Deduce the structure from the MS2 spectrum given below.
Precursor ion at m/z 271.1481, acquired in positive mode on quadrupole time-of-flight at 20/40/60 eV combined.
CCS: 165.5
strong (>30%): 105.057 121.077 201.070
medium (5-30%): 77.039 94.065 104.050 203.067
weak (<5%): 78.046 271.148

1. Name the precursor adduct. [M+H]+
2. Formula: C13H22N2O2S
3. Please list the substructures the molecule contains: aniline nitrogen, sulfonamide, benzene ring
4. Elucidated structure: CCC(CC)Nc1ccc(C)c(NS(C)(=O)=O)c1
5. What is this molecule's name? N-{2-methyl-5-[(pentan-3-yl)amino]phenyl}methanesulfonamide
